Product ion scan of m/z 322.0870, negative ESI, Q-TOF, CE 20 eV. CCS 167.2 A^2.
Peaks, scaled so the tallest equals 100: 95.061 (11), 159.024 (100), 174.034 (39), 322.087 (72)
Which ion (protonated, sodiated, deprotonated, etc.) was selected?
[M-H]-
Anyone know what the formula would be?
C14H17N3O4S
Calculated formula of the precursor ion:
C14H16N3O4S-
Which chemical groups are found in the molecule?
carboxylic acid; sulfonamide; benzene ring; pyrazole
Structural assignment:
Cc1cnn(C)c1S(=O)(=O)NC(Cc1ccccc1)C(=O)O
